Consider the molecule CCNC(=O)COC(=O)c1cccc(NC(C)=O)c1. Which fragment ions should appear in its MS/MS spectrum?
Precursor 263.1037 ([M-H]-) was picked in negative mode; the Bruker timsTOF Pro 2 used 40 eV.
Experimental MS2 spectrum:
90.0358 0.046 = C6H4N- / 92.0511 0.277 = C6H6N- / 118.0296 0.028 = C7H4NO- / 133.0532 0.164 = C8H7NO- / 134.0614 1.000 = C8H8NO- / 163.0872 0.031 = C9H11N2O- / 178.0493 0.044 = C9H8NO3-
Ion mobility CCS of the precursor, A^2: 158.9
